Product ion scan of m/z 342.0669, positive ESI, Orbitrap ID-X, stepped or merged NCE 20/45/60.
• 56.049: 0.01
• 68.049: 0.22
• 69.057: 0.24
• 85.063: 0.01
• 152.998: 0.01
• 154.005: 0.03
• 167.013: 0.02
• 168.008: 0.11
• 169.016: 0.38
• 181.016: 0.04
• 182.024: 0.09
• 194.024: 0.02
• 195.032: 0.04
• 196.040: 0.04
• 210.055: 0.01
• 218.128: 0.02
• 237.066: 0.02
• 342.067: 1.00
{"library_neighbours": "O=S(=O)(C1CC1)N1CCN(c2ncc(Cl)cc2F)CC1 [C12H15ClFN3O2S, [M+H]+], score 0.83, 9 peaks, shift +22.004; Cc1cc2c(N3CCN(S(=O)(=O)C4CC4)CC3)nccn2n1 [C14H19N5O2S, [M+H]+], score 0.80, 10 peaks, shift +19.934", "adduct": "[M+H]+", "neutral_mass": "341.0601", "formula": "C14H16ClN3O3S", "rdbe": "8", "groups": "sulfonamide, benzene ring, piperazine, aryl chloride", "smiles": "O=S(=O)(C1CC1)N1CCN(c2nc3cc(Cl)ccc3o2)CC1", "name": "5-chloro-2-[4-(cyclopropanesulfonyl)piperazin-1-yl]-1,3-benzoxazole"}
